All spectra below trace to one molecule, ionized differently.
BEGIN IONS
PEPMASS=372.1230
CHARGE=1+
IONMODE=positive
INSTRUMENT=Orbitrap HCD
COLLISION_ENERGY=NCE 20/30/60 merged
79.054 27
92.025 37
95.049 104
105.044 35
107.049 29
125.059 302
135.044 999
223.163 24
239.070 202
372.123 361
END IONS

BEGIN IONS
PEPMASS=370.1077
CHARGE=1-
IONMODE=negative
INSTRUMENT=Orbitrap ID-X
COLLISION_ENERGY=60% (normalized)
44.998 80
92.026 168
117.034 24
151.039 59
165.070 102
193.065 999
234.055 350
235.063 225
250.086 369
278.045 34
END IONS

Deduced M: 371.1157 from 372.1230 as [M+H]+; 371.1150 from 370.1077 as [M-H]-.
FORMULA: C23H17NO4
FRAGMENTS: from the [M-H]- precursor, 250.086 C16H12NO2-; 235.063 C15H9NO2-; 234.055 C15H8NO2-; 193.065 C14H9O-; 92.026 C6H4O-
CLASS: Phenylpropanoids and polyketides / Isoflavonoids
SMILES: COc1cccc(C(=O)Nc2oc3ccccc3c(=O)c2-c2ccccc2)c1
